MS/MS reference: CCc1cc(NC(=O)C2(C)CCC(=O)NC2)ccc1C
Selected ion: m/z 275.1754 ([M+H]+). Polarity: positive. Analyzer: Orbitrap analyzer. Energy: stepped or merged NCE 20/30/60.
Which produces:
41.038 (3) (C3H5+) / 55.018 (43) (C3H3O+) / 69.033 (3) (C4H5O+) / 69.070 (12) (C5H9+) / 84.080 (8) (C5H10N+) / 112.075 (100) (C6H10NO+) / 134.096 (5) (C9H12N+) / 136.112 (4) (C9H14N+) / 218.154 (7) (C14H20NO+) / 246.149 (38) (C15H20NO2+) / 275.176 (35) (C16H23N2O2+)
